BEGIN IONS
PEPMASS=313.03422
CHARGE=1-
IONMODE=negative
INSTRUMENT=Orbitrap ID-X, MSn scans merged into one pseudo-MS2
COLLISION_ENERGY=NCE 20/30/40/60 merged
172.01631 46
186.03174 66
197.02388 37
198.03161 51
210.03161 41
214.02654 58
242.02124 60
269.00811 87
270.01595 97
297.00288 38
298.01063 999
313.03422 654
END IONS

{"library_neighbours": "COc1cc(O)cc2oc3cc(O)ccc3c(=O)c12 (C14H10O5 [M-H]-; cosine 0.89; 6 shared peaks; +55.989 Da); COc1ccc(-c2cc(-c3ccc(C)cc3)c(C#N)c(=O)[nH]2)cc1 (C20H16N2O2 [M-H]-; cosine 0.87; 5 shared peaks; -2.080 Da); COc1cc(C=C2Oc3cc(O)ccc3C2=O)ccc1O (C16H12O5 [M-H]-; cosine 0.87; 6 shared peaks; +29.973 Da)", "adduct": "[M-H]-", "neutral_mass": "314.0427", "candidate_formulas": "C8H13F2N4O3PS (+0.3 ppm), C16H10O7 (-3.7 ppm), C20H10O2S (+4.3 ppm); 45 CHNOPSFCl formulas within 5 ppm", "formula": "C16H10O7", "precursor_ion": "C16H9O7-", "class": "Coumestans", "smiles": "COc1cc(O)c2c(c1)oc(=O)c1c3cc(O)c(O)cc3oc21", "name": "Wedelolactone"}
